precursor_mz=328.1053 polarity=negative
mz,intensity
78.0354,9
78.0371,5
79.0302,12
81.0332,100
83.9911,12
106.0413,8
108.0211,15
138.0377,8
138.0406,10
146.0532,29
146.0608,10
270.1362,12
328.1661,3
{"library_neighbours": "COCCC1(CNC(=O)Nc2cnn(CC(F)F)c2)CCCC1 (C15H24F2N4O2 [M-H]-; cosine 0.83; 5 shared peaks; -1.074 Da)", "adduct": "[M-H]-", "neutral_mass": "329.1122", "candidate_formulas": "C13H17F2N5OS (+1.2 ppm), C13H20FN5S2 (-5.6 ppm), C9H17F2N5O6 (-6.4 ppm), C15H15F4N3O (-7.7 ppm), C12H25Cl2N3OS (+9.2 ppm); 53 CHNOPSFCl formulas within 10 ppm", "formula": "C13H17F2N5OS", "fragments": "146.0532 C5H6F2N3-; 138.0377 C7H8NS-; 108.0211 C4H2N3O-; 106.0413 C5H4N3-; 83.9911 C3H2NS-; 81.0332 C5H5O-; 79.0302 C4H3N2-; 78.0354 C5H4N-", "smiles": "CCC(C)(NC(=O)Nc1cnn(CC(F)F)c1)c1nccs1", "instrument": "Bruker timsTOF Pro 2", "collision_energy": "40 eV", "ccs": "177.7"}
